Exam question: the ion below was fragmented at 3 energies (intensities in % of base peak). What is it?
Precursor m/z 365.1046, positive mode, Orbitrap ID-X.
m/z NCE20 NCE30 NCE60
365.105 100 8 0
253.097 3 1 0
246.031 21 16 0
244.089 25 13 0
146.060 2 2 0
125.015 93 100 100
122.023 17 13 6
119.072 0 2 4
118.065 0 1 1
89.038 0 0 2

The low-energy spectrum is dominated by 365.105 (C21H18ClN2O2+), the high-energy spectrum by 125.015 (C7H6Cl+).
ADDUCT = [M+H]+
FRAGMENTS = 246.031 C13H9ClNO2+; 125.015 C7H6Cl+; 122.023 C6H4NO2+
FORMULA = C21H17ClN2O2
SMILES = O=C(c1ccc(=O)n(Cc2ccccc2Cl)c1)N1CCc2ccccc21
